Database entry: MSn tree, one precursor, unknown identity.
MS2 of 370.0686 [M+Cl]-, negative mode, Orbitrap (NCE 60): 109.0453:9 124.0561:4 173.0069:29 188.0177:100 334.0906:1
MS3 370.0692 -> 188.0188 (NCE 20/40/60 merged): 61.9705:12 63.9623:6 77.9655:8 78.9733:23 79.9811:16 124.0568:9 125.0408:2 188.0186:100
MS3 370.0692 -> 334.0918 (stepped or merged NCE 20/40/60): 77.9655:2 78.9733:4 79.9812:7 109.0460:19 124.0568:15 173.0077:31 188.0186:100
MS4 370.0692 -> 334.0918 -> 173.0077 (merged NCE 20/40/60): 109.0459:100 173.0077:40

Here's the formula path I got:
C17H18ClFNO3S- -(C10H11ClO)-> C7H7FNO2S-
C17H18ClFNO3S- -(ClH)-> C17H17FNO3S- -(C10H11NO)-> C7H6FO2S-
- Deduce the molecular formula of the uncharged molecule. C17H18FNO3S
- Structure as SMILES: Cc1cc(F)ccc1S(=O)(=O)NCC1(O)Cc2ccccc2C1
